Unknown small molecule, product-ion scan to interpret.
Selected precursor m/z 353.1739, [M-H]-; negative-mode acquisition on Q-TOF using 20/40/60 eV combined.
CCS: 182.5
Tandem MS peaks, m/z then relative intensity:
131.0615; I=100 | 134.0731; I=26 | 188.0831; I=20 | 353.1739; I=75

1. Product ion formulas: 188.0831 C10H10N3O-, 134.0731 C7H8N3-, 131.0615 C8H7N2-
2. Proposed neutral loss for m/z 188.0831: C8H11N3O
3. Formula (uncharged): C18H22N6O2
4. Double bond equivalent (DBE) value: 11
5. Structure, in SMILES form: Cc1ccc2ncc(C(=O)N(C)CC3OCCC3c3nc(C)n[nH]3)n2c1
